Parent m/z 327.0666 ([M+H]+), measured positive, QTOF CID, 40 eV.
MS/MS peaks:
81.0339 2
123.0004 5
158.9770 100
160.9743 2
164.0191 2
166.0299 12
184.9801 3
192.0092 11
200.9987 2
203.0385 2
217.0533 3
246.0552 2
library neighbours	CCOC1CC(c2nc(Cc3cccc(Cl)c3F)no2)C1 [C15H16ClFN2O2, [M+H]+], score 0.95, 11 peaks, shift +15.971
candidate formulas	C9H13F3N6S2 (-0.6 ppm), C15H16Cl2N2O2 (+1.4 ppm), C9H11ClN10S (+4.9 ppm), C11H16FO8P (+8.1 ppm); 104 CHNOPSFCl formulas within 10 ppm
formula	C15H16Cl2N2O2
fragments	217.0533 C12H10ClN2+, 158.9770 C7H5Cl2+, 123.0004 C7H4Cl+
groups	benzene ring; aryl chloride
smiles	C(c1noc(C2CC(OCC)C2)n1)c1cc(Cl)ccc1Cl
